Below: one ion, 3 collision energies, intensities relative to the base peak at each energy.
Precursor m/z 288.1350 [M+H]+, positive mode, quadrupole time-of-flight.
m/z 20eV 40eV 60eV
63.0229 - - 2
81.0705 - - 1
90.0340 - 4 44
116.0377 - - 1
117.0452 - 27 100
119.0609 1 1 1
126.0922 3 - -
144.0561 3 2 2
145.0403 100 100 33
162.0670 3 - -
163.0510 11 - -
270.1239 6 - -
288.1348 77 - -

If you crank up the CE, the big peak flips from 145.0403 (C8H5N2O+) to 117.0452 (C7H5N2+).
1. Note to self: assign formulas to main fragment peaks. 145.0403 C8H5N2O+; 117.0452 C7H5N2+; 90.0340 C6H4N+
2. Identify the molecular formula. C15H17N3O3
3. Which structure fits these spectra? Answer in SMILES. O=C(NC1CCC(C(=O)O)CC1)c1cc2cccnc2[nH]1
